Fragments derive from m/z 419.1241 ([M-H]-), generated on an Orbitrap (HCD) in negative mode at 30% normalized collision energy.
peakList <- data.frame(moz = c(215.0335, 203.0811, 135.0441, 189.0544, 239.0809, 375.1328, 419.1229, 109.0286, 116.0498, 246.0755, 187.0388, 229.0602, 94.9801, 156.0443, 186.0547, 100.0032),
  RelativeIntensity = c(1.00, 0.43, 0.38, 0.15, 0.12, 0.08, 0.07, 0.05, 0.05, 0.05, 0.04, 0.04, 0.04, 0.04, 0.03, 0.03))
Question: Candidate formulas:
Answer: C23H20N2O6 (-1.8 ppm), C16H34ClO4PS2 (-2.6 ppm), C17H25ClF4O5 (-3.1 ppm); 104 CHNOPSFCl formulas within 5 ppm
Question: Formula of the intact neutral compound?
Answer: C23H20N2O6
Question: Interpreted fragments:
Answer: 375.1328 C22H19N2O4-, 215.0335 C12H7O4-, 203.0811 C11H11N2O2-, 189.0544 C11H9O3-, 135.0441 C8H7O2-
Question: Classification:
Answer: Organic acids and derivatives / Carboxylic acids and derivatives
Question: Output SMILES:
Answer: O=C(Cc1c(C)c2ccc(O)cc2oc1=O)NC(Cc1c[nH]c2ccccc12)C(=O)O
Question: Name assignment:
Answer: EiM07-20340
